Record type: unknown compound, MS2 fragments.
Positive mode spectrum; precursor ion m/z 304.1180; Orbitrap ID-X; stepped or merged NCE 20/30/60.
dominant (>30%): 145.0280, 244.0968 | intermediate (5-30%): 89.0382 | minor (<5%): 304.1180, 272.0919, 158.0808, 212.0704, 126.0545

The [M+H]+ assignment implies a neutral mass of 304.1180 - 1.0073 = 303.1107 Da.
Searched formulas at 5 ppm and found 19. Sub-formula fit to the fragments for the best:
C16H17NO5 +0.2 ppm, 100%
C9H17N7O3S -2.1 ppm, 48%
C8H21N3O7S +2.3 ppm, 92%
C11H18ClN5O3 +3.0 ppm, 48%
C10H18N5O4P +3.6 ppm, 47%
Fragment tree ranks C16H17NO5 first (+0.2 ppm, RDBE 9).
Peak-by-peak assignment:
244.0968 C14H14NO3+, loss of C2H4O2
145.0280 C9H5O2+, loss of C7H13NO3
89.0382 C7H5+, loss of C9H13NO5
Assigned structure COC(=O)C1CC(OC)CN1C(=O)c1cc2ccccc2o1; molecular formula C16H17NO5.
